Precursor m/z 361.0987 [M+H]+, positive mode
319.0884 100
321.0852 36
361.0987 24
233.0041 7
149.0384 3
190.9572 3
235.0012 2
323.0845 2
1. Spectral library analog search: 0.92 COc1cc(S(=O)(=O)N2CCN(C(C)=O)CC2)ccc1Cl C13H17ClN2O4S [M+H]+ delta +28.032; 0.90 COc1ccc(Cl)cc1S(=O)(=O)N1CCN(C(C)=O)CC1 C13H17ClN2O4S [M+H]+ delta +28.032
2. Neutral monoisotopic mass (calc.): 360.0911
3. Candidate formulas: C15H21ClN2O4S (+1.0 ppm), C10H21FN4O5S2 (-6.4 ppm), C15H22Cl2N4S (-7.8 ppm); 125 CHNOPSFCl formulas within 10 ppm
4. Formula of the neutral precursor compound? C15H21ClN2O4S
5. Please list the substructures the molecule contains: amide; sulfonamide; benzene ring; piperazine; aryl chloride
6. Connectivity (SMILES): C1CN(S(=O)(=O)c2ccc(Cl)c(OCCC)c2)CCN1C(C)=O
7. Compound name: 1-[4-(4-chloro-3-propoxybenzenesulfonyl)piperazin-1-yl]ethan-1-one
8. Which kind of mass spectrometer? Bruker timsTOF Pro 2
9. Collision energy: 20 eV
10. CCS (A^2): 188.1
